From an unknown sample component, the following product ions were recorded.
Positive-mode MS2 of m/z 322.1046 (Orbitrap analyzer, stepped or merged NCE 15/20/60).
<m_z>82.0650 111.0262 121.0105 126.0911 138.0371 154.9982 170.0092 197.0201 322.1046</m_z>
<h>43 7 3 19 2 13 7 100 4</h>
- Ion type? [M+H]+
- Monoisotopic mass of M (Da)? 321.0970
- Which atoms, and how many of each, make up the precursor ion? C15H20N3OS2+
- Formula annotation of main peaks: 197.0201 C8H9N2S2+, 126.0911 C7H12NO+, 82.0650 C5H8N+
- Deduce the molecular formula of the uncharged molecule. C15H19N3OS2
- Equivalents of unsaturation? 8
- Substructure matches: amide; secondary amine; pyrrolidine; thiophene; thiazole
- 2D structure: Cc1ccc(-c2csc(NC(=O)CCC3CCNC3)n2)s1
